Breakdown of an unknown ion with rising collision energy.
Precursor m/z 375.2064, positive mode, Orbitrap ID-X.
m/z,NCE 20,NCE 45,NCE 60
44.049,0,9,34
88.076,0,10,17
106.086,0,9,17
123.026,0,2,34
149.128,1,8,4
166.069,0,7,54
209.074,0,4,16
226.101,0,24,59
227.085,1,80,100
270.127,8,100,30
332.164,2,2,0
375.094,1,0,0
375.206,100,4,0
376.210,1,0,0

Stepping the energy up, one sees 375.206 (C16H31N4O4S+) lose its lead to 227.085 (C10H15N2O2S+).
Q: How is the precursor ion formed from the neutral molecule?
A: [M+H]+
Q: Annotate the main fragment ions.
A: 270.127 C12H20N3O2S+, 227.085 C10H15N2O2S+, 226.101 C10H16N3OS+, 209.074 C10H13N2OS+, 166.069 C9H12NS+, 123.026 C7H7S+, 106.086 C4H12NO2+, 88.076 C4H10NO+
Q: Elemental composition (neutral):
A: C16H30N4O4S
Q: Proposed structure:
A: NCCOCCOCCNC(=O)CCCCC1SCC2NC(=O)NC21
